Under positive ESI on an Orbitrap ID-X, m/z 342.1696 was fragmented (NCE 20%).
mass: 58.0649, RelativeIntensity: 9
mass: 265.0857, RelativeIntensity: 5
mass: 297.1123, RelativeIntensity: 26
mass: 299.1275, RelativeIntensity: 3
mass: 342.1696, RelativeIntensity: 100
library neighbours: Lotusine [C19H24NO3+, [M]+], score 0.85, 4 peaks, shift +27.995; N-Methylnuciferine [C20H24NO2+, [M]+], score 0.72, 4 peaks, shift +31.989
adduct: [M]+
formula: C20H24NO4+
precursor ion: C20H24NO4+
fragments: 299.1275 C18H19O4+, 297.1123 C18H17O4+, 265.0857 C17H13O3+, 58.0649 C3H8N+
class: Alkaloids and derivatives > Aporphines
name: Magnoflorine
smiles: c1c2c3c(c(O)c1OC)-c1c(ccc(OC)c1O)CC3[N+](C)(C)CC2
reported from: Thalictrum minus, Phellodendron amurense, Zanthoxylum nitidum and 130 more
